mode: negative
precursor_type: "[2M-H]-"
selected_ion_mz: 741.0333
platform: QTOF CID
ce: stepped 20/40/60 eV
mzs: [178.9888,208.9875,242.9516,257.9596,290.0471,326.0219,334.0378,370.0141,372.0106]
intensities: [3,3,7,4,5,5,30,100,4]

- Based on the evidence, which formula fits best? C13H13ClF3NO4S
- Annotation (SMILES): O=C(O)C1CCN(S(=O)(=O)c2cc(C(F)(F)F)ccc2Cl)CC1
